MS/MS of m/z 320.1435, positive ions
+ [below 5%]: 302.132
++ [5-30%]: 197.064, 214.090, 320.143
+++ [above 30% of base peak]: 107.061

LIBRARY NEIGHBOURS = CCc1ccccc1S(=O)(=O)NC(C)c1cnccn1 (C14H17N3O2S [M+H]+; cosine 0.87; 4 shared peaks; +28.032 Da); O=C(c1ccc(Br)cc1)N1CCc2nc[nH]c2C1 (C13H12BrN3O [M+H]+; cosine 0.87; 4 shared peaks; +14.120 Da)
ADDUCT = [M+H]+
FORMULA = C16H21N3O2S
FRAGMENTS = 214.090 C10H16NO2S+, 197.064 C10H13O2S+, 107.061 C6H7N2+
RDBE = 8
SMILES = CC(NS(=O)(=O)c1ccc(C(C)(C)C)cc1)c1cnccn1
NAME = 4-tert-butyl-N-[(1R)-1-(pyrazin-2-yl)ethyl]benzene-1-sulfonamide
INSTRUMENT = Bruker timsTOF Pro 2
COLLISION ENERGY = 20 eV
CCS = 180.6
